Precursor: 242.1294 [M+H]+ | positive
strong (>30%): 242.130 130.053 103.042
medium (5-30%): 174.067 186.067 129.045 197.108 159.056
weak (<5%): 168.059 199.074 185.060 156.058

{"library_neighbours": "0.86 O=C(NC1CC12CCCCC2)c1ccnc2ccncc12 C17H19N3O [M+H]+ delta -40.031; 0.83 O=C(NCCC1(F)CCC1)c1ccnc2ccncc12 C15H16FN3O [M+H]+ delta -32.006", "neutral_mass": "241.1215", "formula": "C14H15N3O", "fragments": "199.074 C11H9N3O+, 186.067 C10H8N3O+, 185.060 C10H7N3O+, 174.067 C9H8N3O+, 159.056 C9H7N2O+, 156.058 C9H6N3+, 130.053 C8H6N2+, 129.045 C8H5N2+", "rdbe": "9", "groups": "amide, pyridine", "smiles": "CC1(C)CC1NC(=O)c1ccnc2ccncc12", "instrument": "Bruker timsTOF Pro 2", "collision_energy": "stepped 20/40/60 eV", "ccs": "160.2"}
